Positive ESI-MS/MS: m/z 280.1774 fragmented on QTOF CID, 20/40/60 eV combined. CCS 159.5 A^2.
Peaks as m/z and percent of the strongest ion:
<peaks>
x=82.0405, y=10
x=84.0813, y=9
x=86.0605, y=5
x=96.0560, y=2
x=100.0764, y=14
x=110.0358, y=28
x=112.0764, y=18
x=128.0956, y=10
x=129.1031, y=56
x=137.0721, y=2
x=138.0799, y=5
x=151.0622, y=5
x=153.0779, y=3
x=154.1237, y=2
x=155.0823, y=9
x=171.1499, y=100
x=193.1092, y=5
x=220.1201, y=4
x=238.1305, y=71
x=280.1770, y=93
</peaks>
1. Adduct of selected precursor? [M+H]+
2. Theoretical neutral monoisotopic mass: 279.1695
3. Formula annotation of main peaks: 238.1305 C10H16N5O2+; 171.1499 C9H19N2O+; 129.1031 C6H13N2O+; 112.0764 C6H10NO+; 110.0358 C4H4N3O+
4. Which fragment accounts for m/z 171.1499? C9H19N2O+
5. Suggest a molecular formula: C13H21N5O2
6. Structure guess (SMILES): CC1CC(N2CCOCC2)CN1C(=O)Cc1nc[nH]n1
7. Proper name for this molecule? 1-[2-methyl-4-(morpholin-4-yl)pyrrolidin-1-yl]-2-(1H-1,2,4-triazol-3-yl)ethan-1-one
